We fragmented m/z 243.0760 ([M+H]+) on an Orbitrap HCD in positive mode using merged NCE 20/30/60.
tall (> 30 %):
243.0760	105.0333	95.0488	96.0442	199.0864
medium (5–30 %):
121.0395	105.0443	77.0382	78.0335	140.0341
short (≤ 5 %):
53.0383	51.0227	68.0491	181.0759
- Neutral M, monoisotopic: 242.0691
- From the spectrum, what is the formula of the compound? C13H10N2O3
- Key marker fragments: 105.0333 = benzoyl, 77.0382 = phenyl
- Give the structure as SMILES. O=C(Nc1cnccc1C(=O)O)c1ccccc1
